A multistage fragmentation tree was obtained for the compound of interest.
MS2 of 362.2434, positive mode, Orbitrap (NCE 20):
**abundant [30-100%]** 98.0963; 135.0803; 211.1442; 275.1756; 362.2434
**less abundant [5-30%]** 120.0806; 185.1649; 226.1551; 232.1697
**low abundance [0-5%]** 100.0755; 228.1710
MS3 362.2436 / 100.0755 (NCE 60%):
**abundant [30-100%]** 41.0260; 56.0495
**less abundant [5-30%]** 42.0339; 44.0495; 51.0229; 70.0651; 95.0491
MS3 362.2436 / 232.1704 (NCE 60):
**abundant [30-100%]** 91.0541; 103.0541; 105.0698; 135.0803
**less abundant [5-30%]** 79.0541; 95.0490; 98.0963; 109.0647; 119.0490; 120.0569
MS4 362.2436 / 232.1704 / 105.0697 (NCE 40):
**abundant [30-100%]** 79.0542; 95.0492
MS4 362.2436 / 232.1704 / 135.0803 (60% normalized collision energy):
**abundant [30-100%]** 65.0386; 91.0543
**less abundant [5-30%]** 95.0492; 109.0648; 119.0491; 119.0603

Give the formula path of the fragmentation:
C20H32N3O3+, minus C15H22N2O2 gives C5H10NO+
Adduct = [M+H]+
Formula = C20H31N3O3
Smiles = COCc1ccc(CNC(=O)N2CCC(CN3CCOCC3)CC2)cc1
